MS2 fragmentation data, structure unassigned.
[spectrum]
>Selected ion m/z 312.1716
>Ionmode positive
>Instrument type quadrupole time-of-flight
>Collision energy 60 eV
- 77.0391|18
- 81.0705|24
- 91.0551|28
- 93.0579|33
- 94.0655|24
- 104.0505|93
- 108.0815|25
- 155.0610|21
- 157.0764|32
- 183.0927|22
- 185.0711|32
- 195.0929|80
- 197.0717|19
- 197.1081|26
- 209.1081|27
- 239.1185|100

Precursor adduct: [M+H]+. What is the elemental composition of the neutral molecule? C18H21N3O2. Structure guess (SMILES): O=C(c1nc(-c2ccccc2)n2c1CCCCC2)N1CC(O)C1. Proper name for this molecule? 1-{3-phenyl-5H,6H,7H,8H,9H-imidazo[1,5-a]azepine-1-carbonyl}azetidin-3-ol.
